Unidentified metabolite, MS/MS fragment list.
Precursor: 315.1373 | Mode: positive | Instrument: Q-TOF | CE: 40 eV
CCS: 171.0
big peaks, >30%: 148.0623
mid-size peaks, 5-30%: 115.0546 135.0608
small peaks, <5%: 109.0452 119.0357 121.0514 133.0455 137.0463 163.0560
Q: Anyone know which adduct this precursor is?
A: [M+H]+
Q: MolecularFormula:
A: C15H15FN6O
Q: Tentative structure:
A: NC(=O)C(CNc1ncnc2[nH]ncc12)Cc1ccc(F)cc1
